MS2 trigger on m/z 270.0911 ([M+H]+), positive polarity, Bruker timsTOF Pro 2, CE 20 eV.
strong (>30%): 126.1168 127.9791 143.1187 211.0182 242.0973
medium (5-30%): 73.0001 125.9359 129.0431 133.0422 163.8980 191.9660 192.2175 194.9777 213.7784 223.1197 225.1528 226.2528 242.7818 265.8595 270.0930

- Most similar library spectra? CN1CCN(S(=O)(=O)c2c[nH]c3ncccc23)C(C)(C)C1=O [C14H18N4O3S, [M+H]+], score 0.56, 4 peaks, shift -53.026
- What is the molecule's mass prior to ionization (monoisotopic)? 269.0834
- Formula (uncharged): C11H15N3O3S
- Can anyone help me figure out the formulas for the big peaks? 242.0973 C10H16N3O2S+; 211.0182 C8H7N2O3S+; 143.1187 C7H15N2O+; 127.9791 C4H2NO2S+
- Compute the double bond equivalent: 6
- Structure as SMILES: CC(C)N1CCN(C(=O)c2csc(=O)[nH]2)CC1=O
